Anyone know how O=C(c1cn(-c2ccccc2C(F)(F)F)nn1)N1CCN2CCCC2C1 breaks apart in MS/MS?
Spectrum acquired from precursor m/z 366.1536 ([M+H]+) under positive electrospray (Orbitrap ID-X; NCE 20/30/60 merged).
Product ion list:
96.081 20
97.076 14
125.107 100
164.051 19
212.032 10
212.052 28
214.048 18
366.153 14
